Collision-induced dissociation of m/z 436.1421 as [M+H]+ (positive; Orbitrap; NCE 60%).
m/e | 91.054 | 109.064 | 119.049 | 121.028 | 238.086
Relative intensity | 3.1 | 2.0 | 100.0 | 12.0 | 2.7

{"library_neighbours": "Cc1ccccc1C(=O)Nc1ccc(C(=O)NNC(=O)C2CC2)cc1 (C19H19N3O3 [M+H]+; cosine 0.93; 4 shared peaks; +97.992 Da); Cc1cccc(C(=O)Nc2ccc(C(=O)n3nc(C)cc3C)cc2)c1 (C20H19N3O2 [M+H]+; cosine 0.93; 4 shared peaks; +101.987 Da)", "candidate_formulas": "C24H22ClN3O3 (-0.3 ppm), C15H15F6N9 (-1.5 ppm), C16H27FN5O2PS2 (+4.7 ppm); 102 CHNOPSFCl formulas within 5 ppm", "formula": "C24H22ClN3O3", "rdbe": "15", "groups": "amide, benzene ring, aryl chloride", "smiles": "c1(Cl)ccccc1C(=O)NCCNC(=O)c1ccc(NC(=O)c2ccc(C)cc2)cc1"}
